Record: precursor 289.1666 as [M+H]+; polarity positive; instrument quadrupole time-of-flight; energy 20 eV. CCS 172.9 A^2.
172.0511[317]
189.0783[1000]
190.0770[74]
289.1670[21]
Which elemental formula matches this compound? C15H20N4O2. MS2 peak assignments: 189.0783 C9H9N4O+; 172.0511 C9H6N3O+. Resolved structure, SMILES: CCCC(C)(CO)NC(=O)c1ncn(-c2ccccc2)n1. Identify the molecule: N-(1-hydroxy-2-methylpentan-2-yl)-1-phenyl-1H-1,2,4-triazole-3-carboxamide.
